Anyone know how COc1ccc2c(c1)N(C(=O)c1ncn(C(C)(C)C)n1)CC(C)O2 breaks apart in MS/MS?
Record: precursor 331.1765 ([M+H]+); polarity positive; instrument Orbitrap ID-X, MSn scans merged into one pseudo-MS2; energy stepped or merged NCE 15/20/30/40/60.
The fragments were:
strong (>30%): 150.055 [C8H8NO2+] 179.094 [C10H13NO2+] 275.114 [C13H15N4O3+]
medium (5-30%): 107.037 [C6H5NO+] 114.030 123.044 [C7H7O2+] 135.031 [C7H5NO2+] 163.063 [C9H9NO2+] 178.086 [C10H12NO2+] 180.102 [C10H14NO2+] 206.081 [C11H12NO3+] 331.177 [C17H23N4O3+]
